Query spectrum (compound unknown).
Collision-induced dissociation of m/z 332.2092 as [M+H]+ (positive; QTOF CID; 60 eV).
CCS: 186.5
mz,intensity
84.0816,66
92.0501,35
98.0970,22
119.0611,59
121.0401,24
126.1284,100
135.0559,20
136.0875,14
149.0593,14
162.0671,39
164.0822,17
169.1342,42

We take [M+H]+, so the intact neutral weighs 332.2092 - 1.0073 = 331.2019 Da.
Only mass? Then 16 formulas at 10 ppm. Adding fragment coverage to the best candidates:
C17H25N5O2 +3.3 ppm, 100%
C12H26ClN9 +5.9 ppm, 83%
C12H23F2N9 -7.6 ppm, 78%
C22H25N3 -8.8 ppm, 65%
Fragment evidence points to C17H25N5O2; deviation +3.3 ppm, 8 rings plus double bonds.
Explaining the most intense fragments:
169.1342 C9H17N2O+, loss of C8H9N3O
162.0671 C8H8N3O+, loss of C9H18N2O
135.0559 C7H7N2O+, loss of C10H19N3O
126.1284 C8H16N+, loss of C9H10N4O2
121.0401 C6H5N2O+, loss of C11H21N3O
119.0611 C7H7N2+, loss of C10H19N3O2
98.0970 C6H12N+, loss of C11H14N4O2
92.0501 C6H6N+, loss of C11H20N4O2
84.0816 C5H10N+, loss of C12H16N4O2; tetrahydropyridinium (piperidine type)
Observed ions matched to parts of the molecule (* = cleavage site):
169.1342 *C(=O)NC1CCN(CCC)CC1
162.0671 *Nc1cc(-c2ccco2)nn1C
135.0559 *c1cc(-c2ccco2)nn1*
126.1284 *C1CCN(CCC)CC1
So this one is 3-[3-(furan-2-yl)-1-methyl-1H-pyrazol-5-yl]-1-(1-propylpiperidin-4-yl)urea, C17H25N5O2, with SMILES CCCN1CCC(NC(=O)Nc2cc(-c3ccco3)nn2C)CC1.
